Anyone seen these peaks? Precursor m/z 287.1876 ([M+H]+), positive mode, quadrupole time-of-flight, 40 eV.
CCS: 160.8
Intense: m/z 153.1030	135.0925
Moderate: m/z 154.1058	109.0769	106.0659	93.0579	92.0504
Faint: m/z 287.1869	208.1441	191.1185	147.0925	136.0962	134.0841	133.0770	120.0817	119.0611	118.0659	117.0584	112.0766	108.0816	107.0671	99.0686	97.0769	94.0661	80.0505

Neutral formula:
C16H22N4O
Inferred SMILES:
Cc1cc(C)n(CC2CN(Cc3ccccn3)CCO2)n1
